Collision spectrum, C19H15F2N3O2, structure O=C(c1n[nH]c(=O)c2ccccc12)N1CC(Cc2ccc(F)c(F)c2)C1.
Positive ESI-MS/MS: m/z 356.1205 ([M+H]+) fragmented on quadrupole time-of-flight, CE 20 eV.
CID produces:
+++, >30%: 173.0358 [C9H5N2O2+], 356.1212 [C19H16F2N3O2+]
++, 5-30%: 145.0404, 167.0677 [C10H9F2+], 184.0943 [C10H12F2N+], 202.0600 [C10H8N3O2+]
CCS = 175.1
